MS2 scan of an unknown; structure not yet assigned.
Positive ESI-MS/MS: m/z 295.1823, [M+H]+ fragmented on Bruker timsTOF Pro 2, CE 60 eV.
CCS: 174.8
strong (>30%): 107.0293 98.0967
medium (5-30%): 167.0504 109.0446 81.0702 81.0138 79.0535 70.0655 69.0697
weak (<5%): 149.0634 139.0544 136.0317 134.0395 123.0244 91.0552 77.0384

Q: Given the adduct [M+H]+, what is the neutral mass? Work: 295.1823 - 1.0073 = 294.1750 Da.
Note: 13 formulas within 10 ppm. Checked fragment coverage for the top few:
C16H23FN2O2 +2.3 ppm, 99%
C19H22N2O +6.2 ppm, 53%
C9H20F2N8O +7.5 ppm, 53%
The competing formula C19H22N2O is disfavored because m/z 107.0293, explained by C16H23FN2O2 as C7H4F+, is not a subformula ion of it.
Selected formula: C16H23FN2O2 (error +2.3 ppm, RDBE 6).
Taking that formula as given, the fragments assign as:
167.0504 C9H8FO2+, loss of C7H16N2
107.0293 C7H4F+, loss of C9H20N2O2
98.0967 C6H12N+, loss of C10H12FNO2
81.0702 C6H9+, loss of C10H15FN2O2
70.0655 C4H8N+, loss of C12H16FNO2
Each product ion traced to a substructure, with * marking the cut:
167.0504 *C(=O)c1ccc(COC)c(F)c1
107.0293 *Cc1ccc(*)cc1F
98.0967 *C1CCCNCC1
Everything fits COCc1ccc(C(=O)N(C)C2CCCNCC2)cc1F, a C16H23FN2O2 molecule.
FYI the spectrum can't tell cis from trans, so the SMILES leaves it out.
